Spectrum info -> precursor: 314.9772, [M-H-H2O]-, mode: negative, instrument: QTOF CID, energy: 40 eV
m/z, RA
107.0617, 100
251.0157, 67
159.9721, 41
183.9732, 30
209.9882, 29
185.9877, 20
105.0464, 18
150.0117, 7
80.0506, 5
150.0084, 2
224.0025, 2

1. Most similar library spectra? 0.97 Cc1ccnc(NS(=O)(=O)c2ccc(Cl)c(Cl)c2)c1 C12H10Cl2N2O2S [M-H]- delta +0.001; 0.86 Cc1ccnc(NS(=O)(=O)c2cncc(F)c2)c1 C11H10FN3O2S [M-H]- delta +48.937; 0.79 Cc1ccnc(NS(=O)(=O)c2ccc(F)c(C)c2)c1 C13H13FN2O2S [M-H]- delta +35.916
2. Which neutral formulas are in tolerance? C11H4ClFN8S (-0.5 ppm), C12H12Cl2N2O3S (+1.4 ppm), C18H4ClFN2O2 (+1.5 ppm), C10H2F4N4O5 (-3.3 ppm), C11H6F4N4S2 (-5.9 ppm); 113 CHNOPSFCl formulas within 10 ppm
3. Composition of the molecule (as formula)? C12H12Cl2N2O3S
4. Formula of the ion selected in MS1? C12H9Cl2N2O2S-
5. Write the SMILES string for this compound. CN(C1(C#N)CCOC1)S(=O)(=O)c1ccc(Cl)c(Cl)c1
